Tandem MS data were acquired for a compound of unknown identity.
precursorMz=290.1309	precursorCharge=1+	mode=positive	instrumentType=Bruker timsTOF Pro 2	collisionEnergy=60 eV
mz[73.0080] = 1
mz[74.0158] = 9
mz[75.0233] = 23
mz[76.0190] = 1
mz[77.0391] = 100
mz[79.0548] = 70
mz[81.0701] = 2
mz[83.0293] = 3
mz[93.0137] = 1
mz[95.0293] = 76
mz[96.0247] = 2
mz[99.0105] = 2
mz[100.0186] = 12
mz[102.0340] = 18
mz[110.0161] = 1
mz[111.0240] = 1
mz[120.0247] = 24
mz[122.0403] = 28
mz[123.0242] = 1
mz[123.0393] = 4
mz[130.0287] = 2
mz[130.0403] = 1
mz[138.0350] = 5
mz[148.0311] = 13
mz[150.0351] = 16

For [M+H]+ the neutral molecule weighs 290.1309 - 1.0073 = 289.1236.
Of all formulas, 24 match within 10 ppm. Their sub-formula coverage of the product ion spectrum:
C8H16FN9S +1.0 ppm, 94%
C15H16FN3O2 +3.3 ppm, 99%
C8H13F2N9O +8.7 ppm, 92%
Most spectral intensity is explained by C15H16FN3O2; it sits at +3.3 ppm with RDBE 9.
Top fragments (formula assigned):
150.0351 C8H5FNO+, loss of C7H12N2O
122.0403 C7H5FN+, loss of C8H12N2O2
120.0247 C7H3FN+, loss of C8H14N2O2
102.0340 C7H4N+, loss of C8H13FN2O2
79.0548 C6H7+, loss of C9H10FN3O2
77.0391 C6H5+, loss of C9H12FN3O2; phenyl
75.0233 C6H3+, loss of C9H14FN3O2
Note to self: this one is NC1CC(C(=O)NCc2noc3ccc(F)cc23)C2CC12, C15H16FN3O2.
